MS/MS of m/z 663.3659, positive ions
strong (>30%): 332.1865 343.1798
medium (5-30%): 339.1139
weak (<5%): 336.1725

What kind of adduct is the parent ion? [2M+H]+
Neutral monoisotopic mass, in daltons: 331.1784
Deduce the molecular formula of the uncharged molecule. C19H25NO4
Can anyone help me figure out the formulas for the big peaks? 332.1865 C19H26NO4+
Instrument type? Bruker timsTOF Pro 2
Collision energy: 20 eV
CCS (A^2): 252.4
